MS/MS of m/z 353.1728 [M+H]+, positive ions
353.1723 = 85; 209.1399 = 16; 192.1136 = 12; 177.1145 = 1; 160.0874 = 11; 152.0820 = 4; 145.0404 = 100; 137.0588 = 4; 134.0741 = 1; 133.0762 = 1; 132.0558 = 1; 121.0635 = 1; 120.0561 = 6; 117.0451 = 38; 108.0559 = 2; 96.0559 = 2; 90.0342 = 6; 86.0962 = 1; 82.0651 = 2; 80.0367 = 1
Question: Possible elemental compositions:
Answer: C10H22ClFN10O (+1.3 ppm), C18H20N6O2 (+2.1 ppm), C11H25N6O5P (+8.9 ppm), C16H19F3N6 (+9.1 ppm); 58 CHNOPSFCl formulas within 10 ppm
Question: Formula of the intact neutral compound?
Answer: C18H20N6O2
Question: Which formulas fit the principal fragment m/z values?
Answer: 209.1399 C10H17N4O+, 145.0404 C8H5N2O+, 117.0451 C7H5N2+
Question: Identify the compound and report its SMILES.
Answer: COC1CC(CNC(=O)c2ccc3[nH]cnc3c2)N(c2ccncn2)C1
Question: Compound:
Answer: N-{[(2R,4R)-4-methoxy-1-(pyrimidin-4-yl)pyrrolidin-2-yl]methyl}-1H-1,3-benzodiazole-5-carboxamide
Question: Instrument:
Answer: Bruker timsTOF Pro 2
Question: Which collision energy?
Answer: 20/40/60 eV combined
Question: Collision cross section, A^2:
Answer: 190.2
